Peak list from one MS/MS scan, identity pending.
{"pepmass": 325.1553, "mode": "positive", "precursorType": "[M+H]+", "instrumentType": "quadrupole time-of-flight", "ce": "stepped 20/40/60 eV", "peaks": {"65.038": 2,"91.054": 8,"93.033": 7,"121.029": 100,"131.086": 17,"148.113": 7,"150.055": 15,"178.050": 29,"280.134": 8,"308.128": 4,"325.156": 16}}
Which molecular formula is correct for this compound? C19H20N2O3. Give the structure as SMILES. NC(=O)COc1ccccc1C(=O)NC1CCc2ccccc2C1. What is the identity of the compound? 2-(carbamoylmethoxy)-N-(1,2,3,4-tetrahydronaphthalen-2-yl)benzamide.
